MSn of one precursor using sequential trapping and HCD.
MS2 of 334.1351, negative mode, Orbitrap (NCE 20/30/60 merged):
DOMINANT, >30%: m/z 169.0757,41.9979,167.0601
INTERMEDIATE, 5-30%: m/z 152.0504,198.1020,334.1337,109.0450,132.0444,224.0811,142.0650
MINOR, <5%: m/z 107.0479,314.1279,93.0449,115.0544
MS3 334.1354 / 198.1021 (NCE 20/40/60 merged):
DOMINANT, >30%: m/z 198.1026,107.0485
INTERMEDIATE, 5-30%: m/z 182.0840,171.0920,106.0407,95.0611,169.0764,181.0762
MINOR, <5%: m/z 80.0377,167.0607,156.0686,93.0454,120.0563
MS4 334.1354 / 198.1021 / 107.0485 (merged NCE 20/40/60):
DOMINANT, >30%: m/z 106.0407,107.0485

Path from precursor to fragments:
C20H17FN3O-, minus C8H5FO gives C12H12N3-, minus C7H7 gives C5H5N3-
{"adduct": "[M-H]-", "formula": "C20H18FN3O", "smiles": "c1cccc(F)c1CC(=O)N1CCc2[nH]cnc2C1c1ccccc1", "name": "2-(2-FLUOROPHENYL)-1-{4-PHENYL-1H,4H,5H,6H,7H-IMIDAZO[4,5-C]PYRIDIN-5-YL}ETHAN-1-ONE"}
